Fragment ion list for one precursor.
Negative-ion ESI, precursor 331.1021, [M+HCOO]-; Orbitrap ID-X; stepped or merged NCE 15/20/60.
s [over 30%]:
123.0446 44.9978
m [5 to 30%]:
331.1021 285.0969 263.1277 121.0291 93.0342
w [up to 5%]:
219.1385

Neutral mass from [M+HCOO]-: 331.1021 - 44.9982 = 286.1039 Da.
Within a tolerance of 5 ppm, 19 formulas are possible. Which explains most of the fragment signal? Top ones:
C14H19FO3S 0.0 ppm, 94%
C10H18N6S2 +1.6 ppm, 92%
C14H17ClF2N2 -3.3 ppm, 97%
C17H18O2S +4.0 ppm, 94%
C13H18O7 -4.7 ppm, 97%
Equal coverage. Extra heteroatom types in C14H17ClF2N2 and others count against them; C13H18O7 stands (-4.7 ppm, RDBE 5).
Product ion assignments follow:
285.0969 C13H17O7-, loss of formic acid from the adduct (CH2O2)
123.0446 C7H7O2-, loss of C7H12O7
121.0291 C7H5O2-, loss of C7H14O7
93.0342 C6H5O-, loss of C8H14O8
44.9978 CHO2-, loss of C13H18O7
Cleavage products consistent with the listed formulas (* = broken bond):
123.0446 *Oc1ccccc1CO
121.0291 *Oc1ccccc1CO
93.0342 *Oc1ccccc1*
Metabolite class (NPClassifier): Shikimates and Phenylpropanoids / Phenolic acids (C6-C1)
Here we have salicin, C13H18O7, whose SMILES is C1(O)C(O)C(CO)OC(Oc2ccccc2CO)C1O.
